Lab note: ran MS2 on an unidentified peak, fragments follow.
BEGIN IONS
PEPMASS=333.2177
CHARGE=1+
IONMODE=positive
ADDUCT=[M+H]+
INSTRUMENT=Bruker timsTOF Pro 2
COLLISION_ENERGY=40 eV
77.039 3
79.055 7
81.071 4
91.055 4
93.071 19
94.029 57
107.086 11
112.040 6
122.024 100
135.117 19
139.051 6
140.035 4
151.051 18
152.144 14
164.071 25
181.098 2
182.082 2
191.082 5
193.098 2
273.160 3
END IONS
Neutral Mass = 332.2100
Precursor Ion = C19H29N2O3+
Fragments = 164.071 C9H10NO2+, 122.024 C6H4NO2+, 94.029 C5H4NO+
Formula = C19H28N2O3
Groups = amide, alcohol, pyridine, pyrrolidine
Smiles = C1(C2CCCCC2O)CCCN1C(=O)c1ccc(OC(C)C)cn1
